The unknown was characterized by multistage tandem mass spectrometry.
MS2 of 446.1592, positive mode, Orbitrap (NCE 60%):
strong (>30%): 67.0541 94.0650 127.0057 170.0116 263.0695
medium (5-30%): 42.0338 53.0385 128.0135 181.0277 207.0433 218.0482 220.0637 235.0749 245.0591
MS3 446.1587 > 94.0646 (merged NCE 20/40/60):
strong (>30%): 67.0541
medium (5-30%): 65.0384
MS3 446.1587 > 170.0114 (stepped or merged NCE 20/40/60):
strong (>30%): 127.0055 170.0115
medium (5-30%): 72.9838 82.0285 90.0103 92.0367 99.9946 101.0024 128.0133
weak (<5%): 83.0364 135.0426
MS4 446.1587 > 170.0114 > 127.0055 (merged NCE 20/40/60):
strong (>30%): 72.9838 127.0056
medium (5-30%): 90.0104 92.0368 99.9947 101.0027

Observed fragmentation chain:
C21H25ClN5O4+ -(C15H17ClN4O4)-> C6H8N+
1. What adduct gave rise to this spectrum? [M+H]+
2. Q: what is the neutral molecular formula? C21H24ClN5O4
3. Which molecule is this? 1-{6-CHLORO-[1,2,4]TRIAZOLO[4,3-A]PYRIDIN-3-YL}-N-(3,4,5-TRIMETHOXYPHENYL)PIPERIDINE-3-CARBOXAMIDE
4. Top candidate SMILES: n1nc(N2CCCC(C(=O)Nc3cc(OC)c(OC)c(OC)c3)C2)n2cc(Cl)ccc12
